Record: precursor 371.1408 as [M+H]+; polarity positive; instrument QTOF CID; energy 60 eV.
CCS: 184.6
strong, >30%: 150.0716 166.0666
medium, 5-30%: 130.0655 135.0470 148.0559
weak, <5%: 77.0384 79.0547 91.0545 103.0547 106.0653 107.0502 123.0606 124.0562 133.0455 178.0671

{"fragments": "166.0666 C9H9FNO+; 150.0716 C9H9FN+; 130.0655 C9H8N+", "formula": "C20H19FN2O4", "smiles": "O=C(CCN1C(=O)CCc2cc(F)ccc21)NCc1cccc(C(=O)O)c1"}
